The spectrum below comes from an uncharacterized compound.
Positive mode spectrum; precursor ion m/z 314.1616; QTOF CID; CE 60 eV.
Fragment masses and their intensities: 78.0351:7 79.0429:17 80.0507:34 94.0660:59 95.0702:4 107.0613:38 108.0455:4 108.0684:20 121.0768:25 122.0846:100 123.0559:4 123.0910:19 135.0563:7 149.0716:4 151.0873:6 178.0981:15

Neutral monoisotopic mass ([M+H]+): 314.1616 - 1.0073 = 313.1543 Da
Formula: C16H19N5O2, +1.4 ppm, RDBE 10 (one of 26 candidates at 10 ppm).
Explaining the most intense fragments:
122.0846 C7H10N2+, loss of C9H10N3O2
121.0768 C7H9N2+, loss of C9H11N3O2
108.0684 C6H8N2+, loss of C10H12N3O2
107.0613 C6H7N2+, loss of C10H13N3O2
80.0507 C5H6N+, loss of C11H14N4O2
These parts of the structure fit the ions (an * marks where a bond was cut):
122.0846 *c1ccnc(N(C)C)c1
121.0768 *c1ccnc(N(C)C)c1
80.0507 *c1ccnc(*)c1
Output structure CN(C)c1cc(C(=O)N2CCc3c(ncn(C)c3=O)C2)ccn1, formula C16H19N5O2.
